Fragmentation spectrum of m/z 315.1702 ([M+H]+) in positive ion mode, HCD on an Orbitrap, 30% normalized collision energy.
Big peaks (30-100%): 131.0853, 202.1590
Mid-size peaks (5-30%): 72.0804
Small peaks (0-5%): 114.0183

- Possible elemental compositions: C18H22N2O3 (-0.4 ppm), C10H24ClFN6O2 (-1.3 ppm), C11H22N8OS (-2.6 ppm), C11H28ClN4O2P (-2.9 ppm), C13H22F4N2O2 (+3.8 ppm); 17 CHNOPSFCl formulas within 5 ppm
- Which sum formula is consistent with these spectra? C18H22N2O3
- Key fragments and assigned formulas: 202.1590 C14H20N+; 131.0853 C10H11+; 72.0804 C4H10N+
- What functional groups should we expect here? carboxylic acid, tertiary amine, benzene ring
- Structural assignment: CCCN(Cc1nc(C(=O)O)co1)C1CCc2ccccc2C1
